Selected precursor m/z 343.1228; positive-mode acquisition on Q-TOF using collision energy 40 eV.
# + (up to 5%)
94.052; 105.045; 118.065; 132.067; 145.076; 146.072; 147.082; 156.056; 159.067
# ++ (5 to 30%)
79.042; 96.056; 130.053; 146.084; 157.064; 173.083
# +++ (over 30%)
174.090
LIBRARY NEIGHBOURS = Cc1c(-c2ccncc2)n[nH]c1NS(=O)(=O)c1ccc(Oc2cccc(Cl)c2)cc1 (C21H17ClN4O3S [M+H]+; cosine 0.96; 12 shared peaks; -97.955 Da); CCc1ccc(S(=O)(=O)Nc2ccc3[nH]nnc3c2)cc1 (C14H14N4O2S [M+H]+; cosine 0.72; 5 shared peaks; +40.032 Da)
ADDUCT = [M+H]+
FORMULA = C17H18N4O2S
GROUPS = sulfonamide, benzene ring, pyridine, pyrazole
SMILES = Cc1ccc(C)c(S(=O)(=O)Nc2[nH]nc(-c3ccncc3)c2C)c1
NAME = 2,5-dimethyl-N-[4-methyl-3-(pyridin-4-yl)-1H-pyrazol-5-yl]benzene-1-sulfonamide
